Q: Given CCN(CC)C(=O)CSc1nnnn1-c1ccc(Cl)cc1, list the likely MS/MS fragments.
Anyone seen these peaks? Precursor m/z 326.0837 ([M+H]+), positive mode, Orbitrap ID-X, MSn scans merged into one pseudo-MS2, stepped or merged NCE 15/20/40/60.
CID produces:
intense, above 30% of base peak: 72.0441	104.0526	146.0633
moderate, 5-30%: 42.0338	44.0131	72.0805	76.0213	100.0754
faint, below 5%: 44.0494	46.9949	326.0840
